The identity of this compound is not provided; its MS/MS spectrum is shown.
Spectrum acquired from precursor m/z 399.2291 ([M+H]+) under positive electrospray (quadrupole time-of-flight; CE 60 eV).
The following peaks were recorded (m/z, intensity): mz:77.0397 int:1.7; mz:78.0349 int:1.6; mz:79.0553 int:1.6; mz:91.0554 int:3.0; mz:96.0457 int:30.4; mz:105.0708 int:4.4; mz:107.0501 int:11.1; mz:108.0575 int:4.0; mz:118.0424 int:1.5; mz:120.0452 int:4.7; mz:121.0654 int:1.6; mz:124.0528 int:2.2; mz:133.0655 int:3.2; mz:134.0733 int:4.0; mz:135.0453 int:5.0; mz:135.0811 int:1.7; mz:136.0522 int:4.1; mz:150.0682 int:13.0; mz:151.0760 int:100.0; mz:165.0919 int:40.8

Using [M+H]+, the arithmetic 399.2291 - 1.0073 gives 398.2218 Da for M.
Considering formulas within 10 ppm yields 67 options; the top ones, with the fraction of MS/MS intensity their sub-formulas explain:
C20H31FN2O5 +0.3 ppm, 100%
C16H30N8O2S +1.5 ppm, 100%
C23H30N2O4 +3.2 ppm, 100%
C20H34N2O4S -5.3 ppm, 100%
Result: C23H30N2O4 (+3.2 ppm, RDBE 10). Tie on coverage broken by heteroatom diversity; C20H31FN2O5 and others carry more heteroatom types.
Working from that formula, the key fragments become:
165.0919 C10H13O2+, loss of C13H18N2O2
136.0522 C8H8O2+, loss of C15H23N2O2
135.0453 C8H7O2+, loss of C15H24N2O2
134.0733 C9H10O+, loss of C14H21N2O3
133.0655 C9H9O+, loss of C14H22N2O3
120.0452 C7H6NO+, loss of C16H25NO3
108.0575 C7H8O+, loss of C16H23N2O3
107.0501 C7H7O+, loss of C16H24N2O3
96.0457 C5H6NO+, loss of C18H25NO3
Pieces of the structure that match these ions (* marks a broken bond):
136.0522 *c1ccc(OC)c(OC)c1
135.0453 *c1ccc(OC)c(OC)c1
96.0457 *Oc1cccnc1
Output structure CCC(CC)(C(=O)N1CCC(Oc2cccnc2)C1)c1ccc(OC)c(OC)c1, formula C23H30N2O4.
Some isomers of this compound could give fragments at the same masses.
